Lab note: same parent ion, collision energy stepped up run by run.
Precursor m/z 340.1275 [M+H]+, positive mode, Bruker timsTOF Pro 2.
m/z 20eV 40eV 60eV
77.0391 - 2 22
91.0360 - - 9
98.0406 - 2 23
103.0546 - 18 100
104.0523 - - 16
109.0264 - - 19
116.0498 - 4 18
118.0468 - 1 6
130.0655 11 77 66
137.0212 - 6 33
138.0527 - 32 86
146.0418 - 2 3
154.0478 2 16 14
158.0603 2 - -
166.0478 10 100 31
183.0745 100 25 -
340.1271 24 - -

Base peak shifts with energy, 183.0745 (C6H10F3N2O+) first, then 103.0546 (C8H7+) at the top of the ramp.
Give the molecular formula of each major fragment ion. 183.0745 C6H10F3N2O+; 166.0478 C6H7F3NO+; 154.0478 C5H7F3NO+; 138.0527 C5H7F3N+; 137.0212 C5H4F3O+; 130.0655 C9H8N+; 116.0498 C8H6N+; 109.0264 C4H4F3+. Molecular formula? C16H16F3N3O2. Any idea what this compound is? (3S,4S)-1-[3-(4-cyanophenyl)propanoyl]-4-(trifluoromethyl)pyrrolidine-3-carboxamide. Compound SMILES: FC(F)(F)C1CN(C(=O)CCc2ccc(C#N)cc2)CC1C(N)=O.
